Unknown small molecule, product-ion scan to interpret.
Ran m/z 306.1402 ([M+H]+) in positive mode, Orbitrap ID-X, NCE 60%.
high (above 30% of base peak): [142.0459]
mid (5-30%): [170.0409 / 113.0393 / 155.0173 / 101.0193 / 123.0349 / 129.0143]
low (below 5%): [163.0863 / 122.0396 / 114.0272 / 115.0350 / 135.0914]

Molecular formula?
C16H17F2N3O
Enter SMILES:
c1(F)ccc(F)cc1N(C)C(=O)c1c2c(nn1C)CCCC2
